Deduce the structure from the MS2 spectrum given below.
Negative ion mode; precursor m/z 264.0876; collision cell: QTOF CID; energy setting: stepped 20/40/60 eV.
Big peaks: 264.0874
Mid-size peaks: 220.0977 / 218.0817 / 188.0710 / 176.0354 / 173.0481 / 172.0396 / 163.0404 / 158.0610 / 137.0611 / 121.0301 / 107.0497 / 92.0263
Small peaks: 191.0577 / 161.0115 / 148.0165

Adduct [M-H]- -> M = 264.0876 + 1.0073 = 265.0949 Da
Neutral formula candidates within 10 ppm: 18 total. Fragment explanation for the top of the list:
C13H15NO5 -0.6 ppm, 100%
C7H16N5O4P +3.3 ppm, 100%
C9H11N7O3 +9.6 ppm, 94%
C11H12FN5O2 -9.9 ppm, 94%
Result: C13H15NO5 (-0.6 ppm, RDBE 7). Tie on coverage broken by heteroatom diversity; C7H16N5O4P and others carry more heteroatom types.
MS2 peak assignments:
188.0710 C11H10NO2-, loss of C2H4O3
176.0354 C9H6NO3-, loss of C4H8O2
173.0481 C10H7NO2-, loss of C3H7O3
172.0396 C10H6NO2-, loss of C3H8O3
107.0497 C7H7O-, loss of C6H7NO4
Candidate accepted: COc1ccc(C(=O)NC2(C(=O)O)CC2)c(OC)c1, C13H15NO5.
